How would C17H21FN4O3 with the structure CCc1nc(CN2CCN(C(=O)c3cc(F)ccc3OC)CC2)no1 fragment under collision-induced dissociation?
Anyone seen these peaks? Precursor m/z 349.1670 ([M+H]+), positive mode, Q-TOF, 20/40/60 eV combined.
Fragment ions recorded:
+++ over 30%: 153.036 / 251.120
++ 5 to 30%: 95.029 / 110.017 / 138.012 / 349.168
+ up to 5%: 77.039 / 97.045 / 196.077
